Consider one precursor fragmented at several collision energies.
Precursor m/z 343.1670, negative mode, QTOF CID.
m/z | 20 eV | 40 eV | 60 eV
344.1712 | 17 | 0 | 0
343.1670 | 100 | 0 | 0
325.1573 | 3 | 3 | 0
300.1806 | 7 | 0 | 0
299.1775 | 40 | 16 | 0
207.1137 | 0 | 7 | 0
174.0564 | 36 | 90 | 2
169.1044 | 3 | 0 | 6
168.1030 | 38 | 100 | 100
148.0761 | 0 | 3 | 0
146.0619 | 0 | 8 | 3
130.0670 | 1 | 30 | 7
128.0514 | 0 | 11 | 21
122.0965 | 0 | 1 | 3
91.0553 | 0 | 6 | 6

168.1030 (C9H14NO2-) becomes the base peak at high energy, while 343.1670 (C19H23N2O4-) holds that role at low energy.
{"adduct": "[M-H]-", "fragments": "299.1775 C18H23N2O2-, 174.0564 C10H8NO2-, 168.1030 C9H14NO2-, 130.0670 C9H8N-, 128.0514 C9H6N-", "formula": "C19H24N2O4", "smiles": "C1CCC2CC(C(=O)O)N(C(=O)CNC(=O)c3ccccc3C)C2C1", "name": "1-{2-[(2-methylphenyl)formamido]acetyl}-octahydro-1H-indole-2-carboxylic acid"}
